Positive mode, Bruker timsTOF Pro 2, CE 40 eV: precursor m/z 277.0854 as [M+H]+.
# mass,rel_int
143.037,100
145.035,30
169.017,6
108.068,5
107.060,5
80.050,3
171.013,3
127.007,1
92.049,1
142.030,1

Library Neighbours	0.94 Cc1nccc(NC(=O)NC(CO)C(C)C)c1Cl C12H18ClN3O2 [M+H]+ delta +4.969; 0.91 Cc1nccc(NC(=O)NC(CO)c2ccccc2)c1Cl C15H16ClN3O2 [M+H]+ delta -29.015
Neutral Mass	276.0778
Candidate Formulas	C5H15Cl2FN8 (+0.2 ppm), C13H13ClN4O (+1.2 ppm), C11H12N6OS (-4.4 ppm), C9H19F2O3PS (+7.5 ppm); 43 CHNOPSFCl formulas within 10 ppm
Formula	C13H13ClN4O
Fragments	169.017 C7H6ClN2O+; 143.037 C6H8ClN2+; 108.068 C6H8N2+; 107.060 C6H7N2+
Groups	urea; pyridine; aryl chloride
Smiles	c1cnccc1CNC(=O)Nc1ccnc(C)c1Cl
